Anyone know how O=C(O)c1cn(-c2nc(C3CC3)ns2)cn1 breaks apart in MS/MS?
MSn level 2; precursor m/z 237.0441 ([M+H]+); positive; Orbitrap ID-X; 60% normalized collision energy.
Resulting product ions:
strong (>30%): 138.030
medium (5-30%): 44.979 68.013 68.049 87.001 [C2H3N2S+] 92.024 93.008 [C4HN2O+] 96.985 [C3HN2S+] 100.021 120.019 170.002
weak (<5%): 59.990
